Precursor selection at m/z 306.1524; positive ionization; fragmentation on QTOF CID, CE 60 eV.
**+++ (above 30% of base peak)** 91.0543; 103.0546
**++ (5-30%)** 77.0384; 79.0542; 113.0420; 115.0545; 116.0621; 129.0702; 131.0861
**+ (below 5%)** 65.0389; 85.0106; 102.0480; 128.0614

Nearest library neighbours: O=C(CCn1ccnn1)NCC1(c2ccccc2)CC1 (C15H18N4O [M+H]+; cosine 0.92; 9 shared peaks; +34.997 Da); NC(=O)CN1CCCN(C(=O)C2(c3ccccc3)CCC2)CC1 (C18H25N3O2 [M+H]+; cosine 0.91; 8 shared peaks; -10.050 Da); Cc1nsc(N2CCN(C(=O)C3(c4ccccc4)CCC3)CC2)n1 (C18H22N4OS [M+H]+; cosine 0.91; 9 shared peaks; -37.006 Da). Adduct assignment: [M+H]+. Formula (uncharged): C17H23NO2S. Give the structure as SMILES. O=C(NCC1(O)CCSCC1)C1(c2ccccc2)CCC1.
